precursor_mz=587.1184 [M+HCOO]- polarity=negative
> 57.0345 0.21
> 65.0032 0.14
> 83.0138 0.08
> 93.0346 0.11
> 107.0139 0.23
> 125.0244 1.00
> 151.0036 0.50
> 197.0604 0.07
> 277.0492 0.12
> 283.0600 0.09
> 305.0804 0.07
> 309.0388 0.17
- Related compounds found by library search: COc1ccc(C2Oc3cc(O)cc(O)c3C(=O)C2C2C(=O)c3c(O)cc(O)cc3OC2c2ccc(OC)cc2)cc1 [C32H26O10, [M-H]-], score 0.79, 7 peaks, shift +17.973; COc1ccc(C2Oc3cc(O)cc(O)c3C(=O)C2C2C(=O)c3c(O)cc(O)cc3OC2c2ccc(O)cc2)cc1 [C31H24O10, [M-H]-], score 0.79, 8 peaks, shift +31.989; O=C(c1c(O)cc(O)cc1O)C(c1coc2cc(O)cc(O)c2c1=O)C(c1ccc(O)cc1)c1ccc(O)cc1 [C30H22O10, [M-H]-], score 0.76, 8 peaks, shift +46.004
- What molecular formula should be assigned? C30H22O10
- Formula, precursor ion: C31H23O12-
- What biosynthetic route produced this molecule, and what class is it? Shikimates and Phenylpropanoids; Flavonoids
- Best-matching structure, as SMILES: O=C1c2c(O)cc(O)cc2OC(c2ccc(O)cc2)C1C1C(=O)c2c(O)cc(O)cc2OC1c1ccc(O)cc1
- Putative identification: Chamaejasmine
- Which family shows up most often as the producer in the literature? Thymelaeaceae
- Instrument: Orbitrap ID-X
- Collision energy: 60% (normalized)
